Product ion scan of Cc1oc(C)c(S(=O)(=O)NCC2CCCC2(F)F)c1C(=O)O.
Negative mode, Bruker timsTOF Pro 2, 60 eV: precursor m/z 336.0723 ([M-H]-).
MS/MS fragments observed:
- large: 64.9711	79.9817	95.0512	112.0561
- medium: 63.9632	79.0186	91.9804	93.0351	110.0379	140.0146	159.0142	160.0228	178.0343	198.0414
- small: 82.9601	110.0433
Ion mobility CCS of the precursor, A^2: 171.3
